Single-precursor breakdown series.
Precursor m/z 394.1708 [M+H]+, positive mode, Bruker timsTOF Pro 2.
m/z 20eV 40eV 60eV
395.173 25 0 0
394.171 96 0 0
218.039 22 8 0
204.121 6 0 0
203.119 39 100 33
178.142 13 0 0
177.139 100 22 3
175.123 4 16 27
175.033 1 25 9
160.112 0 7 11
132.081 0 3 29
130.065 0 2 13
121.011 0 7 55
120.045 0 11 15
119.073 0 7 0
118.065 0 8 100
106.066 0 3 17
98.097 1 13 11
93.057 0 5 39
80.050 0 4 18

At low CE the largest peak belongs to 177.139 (C11H17N2+); by high CE, 118.065 (C8H8N+) is largest.
{"fragments": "218.039 C10H8N3OS+, 203.119 C12H15N2O+, 177.139 C11H17N2+, 175.123 C11H15N2+, 175.033 C9H7N2S+, 160.112 C11H14N+, 132.081 C9H10N+, 130.065 C9H8N+", "formula": "C21H23N5OS", "smiles": "O=C(NCc1nnc(-c2ccccc2)s1)N1CCCCCC1c1ccncc1"}
